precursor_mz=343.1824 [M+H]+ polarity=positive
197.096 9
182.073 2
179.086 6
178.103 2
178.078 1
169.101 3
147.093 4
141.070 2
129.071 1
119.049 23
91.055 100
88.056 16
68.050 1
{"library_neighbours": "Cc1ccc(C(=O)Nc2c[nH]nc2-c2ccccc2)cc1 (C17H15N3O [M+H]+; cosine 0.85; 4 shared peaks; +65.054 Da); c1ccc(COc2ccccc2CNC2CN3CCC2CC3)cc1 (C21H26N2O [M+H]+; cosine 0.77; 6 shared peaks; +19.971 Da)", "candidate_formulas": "C14H31ClN2O3S (+2.1 ppm), C20H23FN2O2 (+2.2 ppm), C17H27ClF4 (+4.0 ppm); 46 CHNOPSFCl formulas within 10 ppm", "formula": "C20H23FN2O2", "smiles": "CN(Cc1ccccc1OCc1ccccc1)C(=O)C1CC(F)CN1", "instrument": "Bruker timsTOF Pro 2", "collision_energy": "40 eV", "ccs": "174.6"}
